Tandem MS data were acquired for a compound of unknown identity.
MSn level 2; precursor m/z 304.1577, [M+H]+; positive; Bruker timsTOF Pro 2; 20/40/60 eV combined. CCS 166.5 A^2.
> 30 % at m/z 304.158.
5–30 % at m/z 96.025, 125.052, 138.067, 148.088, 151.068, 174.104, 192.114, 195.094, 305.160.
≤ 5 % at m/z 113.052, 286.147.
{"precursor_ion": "C15H19FN5O+", "fragments": "195.094 C10H12FN2O+, 151.068 C8H8FN2+, 125.052 C6H6FN2+", "formula": "C15H18FN5O", "rdbe": "9", "smiles": "Fc1cccnc1NCC1CCC(c2nc(C3CC3)n[nH]2)O1"}
